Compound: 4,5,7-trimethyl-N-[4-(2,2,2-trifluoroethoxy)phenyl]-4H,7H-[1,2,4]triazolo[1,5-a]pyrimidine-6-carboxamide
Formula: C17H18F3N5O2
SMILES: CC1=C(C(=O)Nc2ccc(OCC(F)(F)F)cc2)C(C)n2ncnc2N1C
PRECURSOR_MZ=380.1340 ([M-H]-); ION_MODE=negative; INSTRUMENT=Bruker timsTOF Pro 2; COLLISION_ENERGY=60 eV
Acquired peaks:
strong, above 30% of base peak: 82.0285 [C4H4NO-] / 97.0522 [C3H5N4-] / 107.0380 / 147.0676 [C7H7N4-] | medium, 5-30%: 83.0360 [C2H3N4-] / 95.0362 [C3H3N4-] / 134.0250 [C7H4NO2-] / 156.0580 / 157.0661 / 163.0985 [C8H11N4-] / 173.0471 [C8H5N4O-] / 224.0702 [C12H9F3N-]
CCS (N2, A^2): 192.2
